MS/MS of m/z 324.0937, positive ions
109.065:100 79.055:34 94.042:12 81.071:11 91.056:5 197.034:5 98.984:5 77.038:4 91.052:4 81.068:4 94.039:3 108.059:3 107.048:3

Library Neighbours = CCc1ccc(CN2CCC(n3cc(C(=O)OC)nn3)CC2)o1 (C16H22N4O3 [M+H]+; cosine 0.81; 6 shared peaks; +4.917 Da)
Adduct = [M+Na]+
Formula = C13H14F3N3O2
Fragments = 197.034 C11H5N2O2+, 109.065 C7H9O+, 81.071 C6H9+, 79.055 C6H7+, 77.038 C6H5+
Smiles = Cc1ccc(C(C)NC(=O)Cn2ccc(C(F)(F)F)n2)o1
Instrument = Bruker timsTOF Pro 2
Collision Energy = 60 eV
Ccs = 163.7
